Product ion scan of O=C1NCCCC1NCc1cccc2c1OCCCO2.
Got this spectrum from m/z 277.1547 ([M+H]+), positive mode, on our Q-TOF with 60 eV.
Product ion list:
short [<5%]: [94.042 [C6H6O+], 147.045 [C9H7O2+], 93.034 [C6H5O+], 148.051 [C9H8O2+], 122.037 [C7H6O2+], 127.055 [C10H7+]]
medium [5-30%]: [79.055 [C6H7+], 123.045 [C7H7O2+], 91.055 [C7H7+], 115.055 [C9H7+], 107.050 [C7H7O+], 95.050 [C6H7O+], 163.077 [C10H11O2+], 117.071 [C9H9+]]
tall [>30%]: [77.039 [C6H5+], 135.045 [C8H7O2+], 105.034 [C7H5O+]]
